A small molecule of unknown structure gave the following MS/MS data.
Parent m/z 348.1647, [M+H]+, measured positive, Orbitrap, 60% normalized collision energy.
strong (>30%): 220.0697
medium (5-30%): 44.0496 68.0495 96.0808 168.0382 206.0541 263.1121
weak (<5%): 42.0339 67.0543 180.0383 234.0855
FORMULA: C14H20F3N5O2
SMILES: Cn1c(C(F)(F)F)nn(C2CCN(CC(=O)NC3CC3)CC2)c1=O
